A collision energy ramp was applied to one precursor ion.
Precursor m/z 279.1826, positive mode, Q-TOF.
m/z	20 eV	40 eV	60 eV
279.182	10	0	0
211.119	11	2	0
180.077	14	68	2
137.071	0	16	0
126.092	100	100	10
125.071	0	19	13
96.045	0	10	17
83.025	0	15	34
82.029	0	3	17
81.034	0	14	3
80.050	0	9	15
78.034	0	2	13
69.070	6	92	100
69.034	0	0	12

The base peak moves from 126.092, C7H12NO+, at the lowest energy to 69.070, C5H9+, at the highest.
- What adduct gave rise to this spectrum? [M+H]+
- Formula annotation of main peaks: 211.119 C9H15N4O2+; 180.077 C8H10N3O2+; 137.071 C7H9N2O+; 126.092 C7H12NO+; 125.071 C6H9N2O+; 96.045 C5H6NO+; 83.025 C3H3N2O+; 82.029 C4H4NO+
- What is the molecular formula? C14H22N4O2
- SMILES: Cc1noc(C2CCN(C(=O)N(C)C3CCCC3)C2)n1
